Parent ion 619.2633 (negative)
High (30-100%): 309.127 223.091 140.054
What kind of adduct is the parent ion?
[2M-H]-
Give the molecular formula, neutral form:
C15H22N2O3S
What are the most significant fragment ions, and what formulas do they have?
309.127 C15H21N2O3S-; 223.091 C11H15N2OS-; 140.054 C7H10NS-
Give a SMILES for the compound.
CC(CN(C(=O)c1cnc(C(C)(C)C)s1)C1CC1)C(=O)O
Instrument:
Bruker timsTOF Pro 2
Which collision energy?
40 eV
CCS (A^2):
245.0
